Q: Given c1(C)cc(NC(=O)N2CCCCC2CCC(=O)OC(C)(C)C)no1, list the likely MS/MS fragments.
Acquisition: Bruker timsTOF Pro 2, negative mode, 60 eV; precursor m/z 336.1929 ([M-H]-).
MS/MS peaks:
82.031	8
96.033	69
97.040	4
108.032	3
134.059	15
136.077	26
138.092	29
156.102	100
CCS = 186.3
